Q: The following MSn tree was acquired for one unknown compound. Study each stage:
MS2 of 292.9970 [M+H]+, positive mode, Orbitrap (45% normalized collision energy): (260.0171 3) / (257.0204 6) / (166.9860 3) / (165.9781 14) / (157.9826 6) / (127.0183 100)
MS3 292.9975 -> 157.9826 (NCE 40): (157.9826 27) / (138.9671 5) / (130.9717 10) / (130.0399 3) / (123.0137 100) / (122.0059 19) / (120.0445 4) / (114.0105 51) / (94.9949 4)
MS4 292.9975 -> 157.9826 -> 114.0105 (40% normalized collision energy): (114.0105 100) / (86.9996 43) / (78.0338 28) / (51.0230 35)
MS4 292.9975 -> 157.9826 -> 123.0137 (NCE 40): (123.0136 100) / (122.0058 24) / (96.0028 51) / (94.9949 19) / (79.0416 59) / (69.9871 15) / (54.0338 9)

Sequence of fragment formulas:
C13H10ClN2S2+ -(C7H5NS)-> C6H5ClNS+ -(CS)-> C5H5ClN+
C13H10ClN2S2+ -(C7H5NS)-> C6H5ClNS+ -(Cl)-> C6H5NS+
Question: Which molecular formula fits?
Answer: C13H9ClN2S2
Question: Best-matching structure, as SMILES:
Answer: Nc1ccc(Sc2nc3ccccc3s2)c(Cl)c1
